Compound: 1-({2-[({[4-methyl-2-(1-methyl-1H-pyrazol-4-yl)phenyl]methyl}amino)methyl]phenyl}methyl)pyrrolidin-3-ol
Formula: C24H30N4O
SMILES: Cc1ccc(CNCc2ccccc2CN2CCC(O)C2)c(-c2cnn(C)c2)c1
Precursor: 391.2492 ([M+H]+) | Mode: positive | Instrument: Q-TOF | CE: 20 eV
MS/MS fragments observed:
mz,intensity,formula
391.2503,889,C24H31N4O+
304.1816,144,C20H22N3+
190.1230,999,C12H16NO+
185.1078,482,C12H13N2+
